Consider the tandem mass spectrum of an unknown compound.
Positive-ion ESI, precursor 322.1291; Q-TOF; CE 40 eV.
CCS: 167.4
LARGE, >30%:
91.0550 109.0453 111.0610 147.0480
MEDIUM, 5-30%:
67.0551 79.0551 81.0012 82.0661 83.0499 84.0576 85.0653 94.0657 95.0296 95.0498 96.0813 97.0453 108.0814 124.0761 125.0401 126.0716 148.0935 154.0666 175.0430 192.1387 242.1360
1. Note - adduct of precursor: [M+H]+
2. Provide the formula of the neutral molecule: C14H21F2NO3S
3. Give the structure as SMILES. CC12CCN(C(=O)CC3(CS(C)(=O)=O)CC3)CC1C2(F)F
4. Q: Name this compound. 1-{7,7-difluoro-6-methyl-3-azabicyclo[4.1.0]heptan-3-yl}-2-[1-(methanesulfonylmethyl)cyclopropyl]ethan-1-one
